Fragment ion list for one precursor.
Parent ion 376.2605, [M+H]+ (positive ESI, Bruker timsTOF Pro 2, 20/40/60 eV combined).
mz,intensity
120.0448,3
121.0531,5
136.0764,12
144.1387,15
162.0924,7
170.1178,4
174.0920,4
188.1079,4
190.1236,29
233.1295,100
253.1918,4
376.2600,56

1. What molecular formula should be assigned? C21H33N3O3
2. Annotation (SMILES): CCCC1(CO)CCN(C(=O)NC2CCN(c3ccccc3OC)CC2)C1
